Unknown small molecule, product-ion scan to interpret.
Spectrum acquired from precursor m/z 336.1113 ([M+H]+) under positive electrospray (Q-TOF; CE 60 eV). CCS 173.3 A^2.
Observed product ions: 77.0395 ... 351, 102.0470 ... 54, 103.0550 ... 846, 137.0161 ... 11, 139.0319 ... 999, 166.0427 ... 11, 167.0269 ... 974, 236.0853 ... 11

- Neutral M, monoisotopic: 335.1037
- Calculated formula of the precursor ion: C16H19ClN3O3+
- Major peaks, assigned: 167.0269 C9H8ClO+, 139.0319 C8H8Cl+, 103.0550 C8H7+
- Identify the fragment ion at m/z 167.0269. C9H8ClO+
- Proposed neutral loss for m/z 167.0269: C7H11N3O2
- Peaks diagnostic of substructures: 77.0395 = phenyl
- What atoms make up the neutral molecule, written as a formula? C16H18ClN3O3
- rdbe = 9
- Which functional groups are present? amide, benzene ring, pyrazole, aryl chloride
- Can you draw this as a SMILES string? Cc1ccc(C(=O)NC2COCC2Oc2cn[nH]c2)c(Cl)c1C
- Compound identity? 2-chloro-3,4-dimethyl-N-[(3S,4S)-4-(1H-pyrazol-4-yloxy)oxolan-3-yl]benzamide
